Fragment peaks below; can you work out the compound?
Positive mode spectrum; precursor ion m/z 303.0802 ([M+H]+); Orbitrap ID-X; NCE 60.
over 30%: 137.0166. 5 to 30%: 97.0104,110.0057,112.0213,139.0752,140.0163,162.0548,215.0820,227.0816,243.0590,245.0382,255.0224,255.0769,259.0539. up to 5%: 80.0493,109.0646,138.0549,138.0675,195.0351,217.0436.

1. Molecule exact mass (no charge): 302.0725
2. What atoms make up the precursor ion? C15H15N2O3S+
3. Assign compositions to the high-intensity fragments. 259.0539 C13H11N2O2S+, 245.0382 C12H9N2O2S+, 243.0590 C13H11N2OS+, 139.0752 C8H11O2+, 137.0166 C6H5N2S+
4. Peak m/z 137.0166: C6H5N2S+
5. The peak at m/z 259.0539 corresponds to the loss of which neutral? C2H4O
6. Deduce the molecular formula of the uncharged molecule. C15H14N2O3S
7. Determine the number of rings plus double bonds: 10
8. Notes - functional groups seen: methoxy, aniline nitrogen, benzene ring, furan, thiazole
9. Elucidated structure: COc1ccc(Nc2nc(-c3ccoc3)cs2)c(OC)c1
